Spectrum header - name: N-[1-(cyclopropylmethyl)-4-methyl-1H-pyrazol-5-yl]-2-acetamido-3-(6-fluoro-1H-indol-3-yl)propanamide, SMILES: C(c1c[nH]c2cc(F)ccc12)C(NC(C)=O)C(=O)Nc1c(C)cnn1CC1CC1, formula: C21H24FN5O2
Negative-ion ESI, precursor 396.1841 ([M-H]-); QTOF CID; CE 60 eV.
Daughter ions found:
96.056 100
205.101 54
207.127 37
151.109 22
188.143 2
